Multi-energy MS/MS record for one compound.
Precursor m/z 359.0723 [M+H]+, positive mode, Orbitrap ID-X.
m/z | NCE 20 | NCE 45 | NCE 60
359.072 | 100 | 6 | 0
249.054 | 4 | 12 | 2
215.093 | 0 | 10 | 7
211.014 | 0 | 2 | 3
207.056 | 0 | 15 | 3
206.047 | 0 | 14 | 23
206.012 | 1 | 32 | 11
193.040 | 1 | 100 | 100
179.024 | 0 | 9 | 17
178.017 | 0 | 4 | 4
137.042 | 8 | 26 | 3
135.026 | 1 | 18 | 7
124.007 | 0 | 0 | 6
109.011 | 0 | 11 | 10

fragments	249.054 C11H10ClN4O+; 215.093 C11H11N4O+; 206.012 C9H5ClN3O+; 137.042 C8H9S+; 135.026 C8H7S+; 109.011 C6H5S+
formula	C17H15ClN4OS
smiles	O=C(NCCSc1ccccc1)c1cc(-n2cnnc2)ccc1Cl
